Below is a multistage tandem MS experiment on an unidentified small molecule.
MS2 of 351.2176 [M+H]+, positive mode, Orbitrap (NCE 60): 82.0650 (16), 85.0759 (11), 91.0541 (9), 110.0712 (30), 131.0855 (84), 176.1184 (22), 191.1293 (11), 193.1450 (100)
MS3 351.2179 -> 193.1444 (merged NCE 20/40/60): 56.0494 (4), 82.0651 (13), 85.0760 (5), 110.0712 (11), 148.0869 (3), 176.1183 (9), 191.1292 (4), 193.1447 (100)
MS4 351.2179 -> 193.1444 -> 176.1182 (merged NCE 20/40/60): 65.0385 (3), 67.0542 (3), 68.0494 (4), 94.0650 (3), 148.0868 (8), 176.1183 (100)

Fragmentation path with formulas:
C21H27N4O+ -(C11H10O)-> C10H17N4+ -(H3N)-> C10H14N3+
Question: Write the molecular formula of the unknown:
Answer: C21H26N4O
Question: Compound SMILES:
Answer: c1(C2CCN(C(=O)Cc3ccc4c(c3)CCC4)CC2)nnc2n1CCC2
